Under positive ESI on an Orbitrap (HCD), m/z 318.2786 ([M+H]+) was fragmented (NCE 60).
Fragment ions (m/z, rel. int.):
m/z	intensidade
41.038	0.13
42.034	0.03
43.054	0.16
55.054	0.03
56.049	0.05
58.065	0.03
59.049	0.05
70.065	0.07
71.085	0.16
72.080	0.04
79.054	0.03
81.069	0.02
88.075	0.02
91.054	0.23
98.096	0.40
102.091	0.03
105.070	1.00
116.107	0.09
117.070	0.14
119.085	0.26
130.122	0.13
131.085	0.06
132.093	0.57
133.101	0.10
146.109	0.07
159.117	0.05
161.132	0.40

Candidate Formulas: C21H35NO (-1.7 ppm), C14H32FN7 (+3.2 ppm)
Formula: C21H35NO
Fragments: 161.132 C12H17+, 132.093 C10H12+, 119.085 C9H11+, 117.070 C9H9+, 98.096 C6H12N+, 91.054 C7H7+, 71.085 C5H11+, 43.054 C3H7+
Diagnostic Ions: 91.054 = benzyl/tropylium
Name: Amorolfine
Smiles: CCC(C)(C)c1ccc(CC(C)CN2CC(C)OC(C)C2)cc1
